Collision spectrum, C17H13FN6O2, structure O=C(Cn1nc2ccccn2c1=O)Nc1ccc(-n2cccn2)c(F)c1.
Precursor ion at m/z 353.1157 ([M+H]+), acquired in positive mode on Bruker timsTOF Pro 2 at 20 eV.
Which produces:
**major [30-100%]** 353.116 [C17H14FN6O2+]	148.051
**moderate [5-30%]** 190.078 [C10H9FN3+]	178.078 [C9H9FN3+]	176.046 [C8H6N3O2+]
**minor [0-5%]** 259.062	95.060
